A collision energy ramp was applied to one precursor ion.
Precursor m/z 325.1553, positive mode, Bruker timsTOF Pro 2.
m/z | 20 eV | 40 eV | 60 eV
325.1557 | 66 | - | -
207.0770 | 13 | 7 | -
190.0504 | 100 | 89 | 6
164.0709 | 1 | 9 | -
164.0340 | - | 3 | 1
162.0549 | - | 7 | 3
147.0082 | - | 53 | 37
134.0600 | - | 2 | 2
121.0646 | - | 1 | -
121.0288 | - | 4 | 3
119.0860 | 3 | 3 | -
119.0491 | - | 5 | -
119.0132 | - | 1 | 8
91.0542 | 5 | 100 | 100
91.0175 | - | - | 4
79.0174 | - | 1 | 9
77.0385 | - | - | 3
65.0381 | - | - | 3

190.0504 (C10H8NO3+) dominates at low energy and 91.0542 (C7H7+) at high energy.
1. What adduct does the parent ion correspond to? [M+H]+
2. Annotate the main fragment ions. 207.0770 C10H11N2O3+; 190.0504 C10H8NO3+; 147.0082 C8H3O3+; 91.0542 C7H7+
3. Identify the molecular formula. C19H20N2O3
4. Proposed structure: CC(CNC(=O)c1ccc2c(c1)C(=O)NCCO2)c1ccccc1
